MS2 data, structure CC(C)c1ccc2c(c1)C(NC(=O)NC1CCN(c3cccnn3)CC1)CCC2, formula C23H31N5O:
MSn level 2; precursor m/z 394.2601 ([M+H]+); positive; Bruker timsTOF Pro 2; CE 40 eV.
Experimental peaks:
108.0564;0.152
131.0861;0.494
134.0722;0.035
162.1033;0.238
173.1333;0.523
179.1299;0.093
205.1093;1.000
222.1360;0.040
CCS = 198.0
